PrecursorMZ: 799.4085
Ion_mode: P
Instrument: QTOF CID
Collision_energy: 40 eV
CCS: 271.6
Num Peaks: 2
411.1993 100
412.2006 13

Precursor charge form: [2M+Na]+
Mass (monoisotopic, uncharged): 388.2086
Give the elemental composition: C18H27F3N4O2
Which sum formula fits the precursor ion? C36H54F6N8NaO4+
